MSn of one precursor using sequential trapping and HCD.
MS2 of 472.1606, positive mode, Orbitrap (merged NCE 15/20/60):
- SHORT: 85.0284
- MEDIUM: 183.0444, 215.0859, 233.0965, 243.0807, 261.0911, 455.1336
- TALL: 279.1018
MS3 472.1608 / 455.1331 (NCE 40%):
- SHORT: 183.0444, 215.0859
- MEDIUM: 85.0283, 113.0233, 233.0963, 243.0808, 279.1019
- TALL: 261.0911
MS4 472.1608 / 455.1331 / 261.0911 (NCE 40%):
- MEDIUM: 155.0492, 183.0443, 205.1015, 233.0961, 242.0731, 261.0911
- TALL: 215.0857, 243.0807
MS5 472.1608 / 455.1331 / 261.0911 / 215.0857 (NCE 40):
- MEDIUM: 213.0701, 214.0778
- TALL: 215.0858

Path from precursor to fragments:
C24H26NO9+, minus H3N gives C24H23O9+, minus C6H10O7 gives C18H13O2+, minus CH2O2 gives C17H11+
adduct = [M+NH4]+
formula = C24H22O9
smiles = O=C(O)C1OC(Oc2c(-c3ccccc3)cc(O)c(-c3ccccc3)c2O)C(O)C(O)C1O
name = Echoside C
